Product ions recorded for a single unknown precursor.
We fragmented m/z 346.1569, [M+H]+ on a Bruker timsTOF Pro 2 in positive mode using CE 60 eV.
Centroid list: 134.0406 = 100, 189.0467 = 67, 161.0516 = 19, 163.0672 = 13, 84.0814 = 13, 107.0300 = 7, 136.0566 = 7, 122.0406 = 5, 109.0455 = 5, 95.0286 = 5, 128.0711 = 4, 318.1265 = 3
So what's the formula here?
C18H20FN3O3
Best-matching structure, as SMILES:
CCOC(=O)C1CCCN(C(=O)c2cncn2-c2ccc(F)cc2)C1
Common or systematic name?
ethyl 1-[1-(4-fluorophenyl)-1H-imidazole-5-carbonyl]piperidine-3-carboxylate
